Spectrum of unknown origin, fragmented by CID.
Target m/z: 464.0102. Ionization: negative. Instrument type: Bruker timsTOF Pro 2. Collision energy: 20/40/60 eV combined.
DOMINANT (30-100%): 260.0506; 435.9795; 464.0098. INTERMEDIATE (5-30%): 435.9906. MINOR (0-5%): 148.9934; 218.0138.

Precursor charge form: [M-H]-
Neutral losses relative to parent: C2H4 (ethylene) to 435.9795
Write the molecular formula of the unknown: C19H20BrN3O2S2
RDB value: 11
2D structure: O=C1CCSc2ccc(C(=O)N3CCN(Cc4ccc(Br)s4)CC3)cc2N1
